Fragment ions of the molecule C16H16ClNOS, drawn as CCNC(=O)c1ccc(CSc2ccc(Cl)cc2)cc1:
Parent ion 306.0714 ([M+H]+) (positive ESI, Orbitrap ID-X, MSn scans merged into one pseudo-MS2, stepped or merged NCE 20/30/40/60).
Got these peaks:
strong (>30%): 89.0384 90.0463 118.0411 163.0990 306.0715
medium (5-30%): 44.0131 63.0229 64.0307 66.0462 72.0442 91.0541 106.0649 162.0912
weak (<5%): 92.0618 134.0962 261.0136
